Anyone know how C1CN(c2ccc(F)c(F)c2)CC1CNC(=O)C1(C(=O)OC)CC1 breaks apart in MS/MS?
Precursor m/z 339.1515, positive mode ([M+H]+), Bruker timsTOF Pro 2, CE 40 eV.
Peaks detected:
95.013 55 C5H3O2+
127.040 100 C6H7O3+
140.031 14 C7H4F2N+
142.047 24 C7H6F2N+
168.063 18 C9H8F2N+
194.078 50 C11H10F2N+
196.094 91 C11H12F2N+
239.100 12 C12H13F2N2O+
